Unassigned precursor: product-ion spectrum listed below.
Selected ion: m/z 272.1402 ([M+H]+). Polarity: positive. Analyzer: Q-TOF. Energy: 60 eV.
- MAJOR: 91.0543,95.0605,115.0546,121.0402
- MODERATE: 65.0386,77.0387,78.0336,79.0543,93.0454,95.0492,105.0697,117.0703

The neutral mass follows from [M+H]+ as 272.1402 - 1.0073 = 271.1329 Da.
Candidates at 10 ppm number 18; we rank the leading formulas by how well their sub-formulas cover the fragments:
C15H17N3O2 +3.1 ppm, 100%
C8H14FN9O +8.8 ppm, 100%
C12H18FN3O3 -1.1 ppm, 85%
C12H21N3O2S -9.3 ppm, 85%
C10H18ClN7 +6.3 ppm, 81%
Equal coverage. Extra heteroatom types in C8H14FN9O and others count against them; C15H17N3O2 stands (+3.1 ppm, RDBE 9).
Fragment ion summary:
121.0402 C6H5N2O+, loss of C9H13NO
115.0546 C9H7+, loss of C6H11N3O2
95.0605 C5H7N2+, loss of C10H11NO2
91.0543 C7H7+, loss of C8H11N3O2
79.0543 C6H7+, loss of C9H11N3O2
Cleaved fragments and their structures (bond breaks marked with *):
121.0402 *C(=O)Nc1ccncc1
95.0605 *Nc1ccncc1
Answer: C15H17N3O2, Cc1ccc(C2CCCN2C(=O)Nc2ccncc2)o1
